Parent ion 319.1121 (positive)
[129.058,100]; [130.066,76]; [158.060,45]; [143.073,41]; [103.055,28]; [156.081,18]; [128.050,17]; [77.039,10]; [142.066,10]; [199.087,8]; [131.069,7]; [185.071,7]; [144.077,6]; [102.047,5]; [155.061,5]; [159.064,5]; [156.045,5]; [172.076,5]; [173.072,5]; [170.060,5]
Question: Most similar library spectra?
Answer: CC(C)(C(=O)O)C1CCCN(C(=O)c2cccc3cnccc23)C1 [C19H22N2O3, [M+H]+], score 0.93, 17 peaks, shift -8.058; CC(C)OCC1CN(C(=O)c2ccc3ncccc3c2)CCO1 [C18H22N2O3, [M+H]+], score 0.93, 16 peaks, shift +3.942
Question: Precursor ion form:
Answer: [M+H]+
Question: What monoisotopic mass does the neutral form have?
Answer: 318.1038
Question: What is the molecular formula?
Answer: C16H18N2O3S
Question: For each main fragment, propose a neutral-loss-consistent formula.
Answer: 158.060 C10H8NO+; 130.066 C9H8N+; 129.058 C9H7N+
Question: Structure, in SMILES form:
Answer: CC1CCS(=O)(=O)CCN1C(=O)c1cccc2cnccc12
Question: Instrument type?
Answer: Bruker timsTOF Pro 2
Question: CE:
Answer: 60 eV
Question: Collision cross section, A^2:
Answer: 174.7
